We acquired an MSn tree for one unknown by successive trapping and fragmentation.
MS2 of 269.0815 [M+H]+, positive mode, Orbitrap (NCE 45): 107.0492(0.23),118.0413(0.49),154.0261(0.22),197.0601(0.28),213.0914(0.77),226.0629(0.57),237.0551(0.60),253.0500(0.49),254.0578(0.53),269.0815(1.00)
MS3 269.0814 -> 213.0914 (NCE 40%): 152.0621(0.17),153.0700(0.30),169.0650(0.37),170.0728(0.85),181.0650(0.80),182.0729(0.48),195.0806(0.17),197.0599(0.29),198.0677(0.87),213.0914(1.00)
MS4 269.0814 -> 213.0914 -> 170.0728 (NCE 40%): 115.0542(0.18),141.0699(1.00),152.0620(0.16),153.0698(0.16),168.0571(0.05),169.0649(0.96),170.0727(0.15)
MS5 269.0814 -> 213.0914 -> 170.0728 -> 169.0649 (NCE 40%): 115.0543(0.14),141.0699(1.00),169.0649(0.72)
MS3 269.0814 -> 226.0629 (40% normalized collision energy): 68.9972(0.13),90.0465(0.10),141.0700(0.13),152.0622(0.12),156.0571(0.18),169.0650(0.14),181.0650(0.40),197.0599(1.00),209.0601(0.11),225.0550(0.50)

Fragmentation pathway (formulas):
C16H13O4+ -(C2O2)-> C14H13O2+ -(C2H3O)-> C12H10O+ -(H)-> C12H9O+
C16H13O4+ -(C2H3O)-> C14H10O3+
- Empirical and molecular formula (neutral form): C16H12O4
- Give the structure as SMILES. COc1ccc(-c2coc3cc(O)ccc3c2=O)cc1
- Structure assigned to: formononetin
- From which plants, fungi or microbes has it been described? Trifolium pratense, Dalbergia odorifera, Sophora flavescens, Dalbergia spruceana and others
